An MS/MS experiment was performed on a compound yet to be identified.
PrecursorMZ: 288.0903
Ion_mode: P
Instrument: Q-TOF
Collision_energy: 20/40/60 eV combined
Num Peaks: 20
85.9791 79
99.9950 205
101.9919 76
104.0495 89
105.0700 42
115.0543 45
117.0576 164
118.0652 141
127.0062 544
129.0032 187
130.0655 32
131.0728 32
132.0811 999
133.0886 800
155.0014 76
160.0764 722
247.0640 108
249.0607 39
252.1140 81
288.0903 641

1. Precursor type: [M+H]+
2. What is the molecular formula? C15H14ClN3O
3. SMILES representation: O=C(c1nc(C)ncc1Cl)N1CCCc2ccccc21
4. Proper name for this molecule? 1-(5-chloro-2-methylpyrimidine-4-carbonyl)-1,2,3,4-tetrahydroquinoline
